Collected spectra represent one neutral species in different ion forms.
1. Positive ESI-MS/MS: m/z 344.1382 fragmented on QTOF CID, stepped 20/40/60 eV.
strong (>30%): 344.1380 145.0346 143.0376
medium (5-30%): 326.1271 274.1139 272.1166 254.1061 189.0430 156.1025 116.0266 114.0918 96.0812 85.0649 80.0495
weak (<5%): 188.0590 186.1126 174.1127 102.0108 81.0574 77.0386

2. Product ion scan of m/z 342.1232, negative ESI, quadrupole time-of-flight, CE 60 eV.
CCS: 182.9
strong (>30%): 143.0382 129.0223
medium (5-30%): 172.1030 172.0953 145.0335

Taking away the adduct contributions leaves 343.1309 from 344.1382 as [M+H]+; 343.1305 from 342.1232 as [M-H]-.
Question: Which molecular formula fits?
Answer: C15H22ClN3O4
Question: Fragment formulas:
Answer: from the [M+H]+ precursor, 272.1166 C12H19ClN3O2+, 254.1061 C12H17ClN3O+, 143.0376 C6H8ClN2+, 114.0918 C6H12NO+, 85.0649 C5H9O+
Question: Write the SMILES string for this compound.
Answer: Cc1nn(CC(=O)N(CCC(=O)O)CC2CCCO2)c(C)c1Cl
Question: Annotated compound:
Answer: 3-[2-(4-chloro-3,5-dimethyl-1H-pyrazol-1-yl)-N-[(oxolan-2-yl)methyl]acetamido]propanoic acid
